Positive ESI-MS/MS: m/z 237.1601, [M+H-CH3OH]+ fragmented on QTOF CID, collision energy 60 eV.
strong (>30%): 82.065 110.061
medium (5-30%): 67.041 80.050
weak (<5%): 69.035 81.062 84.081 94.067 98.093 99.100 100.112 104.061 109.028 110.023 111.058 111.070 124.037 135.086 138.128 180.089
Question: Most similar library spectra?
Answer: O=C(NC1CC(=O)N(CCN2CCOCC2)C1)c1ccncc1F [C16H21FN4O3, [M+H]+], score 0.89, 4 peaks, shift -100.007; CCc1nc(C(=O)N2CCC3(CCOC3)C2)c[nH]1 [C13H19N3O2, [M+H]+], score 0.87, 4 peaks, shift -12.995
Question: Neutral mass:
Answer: 268.1787
Question: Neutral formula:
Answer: C14H24N2O3
Question: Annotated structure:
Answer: COCCN1CC(C(=O)N2CCCC(C)C2)CC1=O
